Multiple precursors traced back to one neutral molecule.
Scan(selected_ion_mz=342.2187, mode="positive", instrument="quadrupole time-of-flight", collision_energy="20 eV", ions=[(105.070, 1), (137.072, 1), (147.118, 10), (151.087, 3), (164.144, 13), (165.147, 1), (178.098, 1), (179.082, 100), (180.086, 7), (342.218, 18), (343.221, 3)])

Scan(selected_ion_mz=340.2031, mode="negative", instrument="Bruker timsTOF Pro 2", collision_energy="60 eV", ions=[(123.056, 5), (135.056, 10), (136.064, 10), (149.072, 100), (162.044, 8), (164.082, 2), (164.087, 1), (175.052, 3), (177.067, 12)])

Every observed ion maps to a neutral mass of 341.2114 from 342.2187 as [M+H]+, 341.2104 from 340.2031 as [M-H]-.
FORMULA: C20H27N3O2
FRAGMENTS: from the [M-H]- precursor, 177.067 C9H9N2O2-, 162.044 C8H6N2O2-, 149.072 C8H9N2O-, 136.064 C7H8N2O-, 135.056 C7H7N2O-
NAME: 3-(2,4-dimethyl-6-oxo-1,6-dihydropyrimidin-5-yl)-N-(3-methyl-3-phenylbutan-2-yl)propanamide
SMILES: Cc1nc(C)c(CCC(=O)NC(C)C(C)(C)c2ccccc2)c(=O)[nH]1
